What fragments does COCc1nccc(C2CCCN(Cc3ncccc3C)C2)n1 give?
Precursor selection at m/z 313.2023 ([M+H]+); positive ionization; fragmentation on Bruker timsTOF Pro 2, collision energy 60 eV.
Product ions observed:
MZ = { 77.0393, 79.0550, 92.0512, 106.0658, 117.0561, 119.0630, 133.0775, 145.0765, 151.0874, 159.0923 };
intensity = { 225, 240, 128, 1000, 129, 182, 141, 135, 107, 210 };
assignment = ["C6H5+", "C6H7+", "C6H6N+", "C7H8N+", "C8H7N+", "", "C8H9N2+", "C9H9N2+", "C8H11N2O+", "C10H11N2+"]
Collision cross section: 170.5
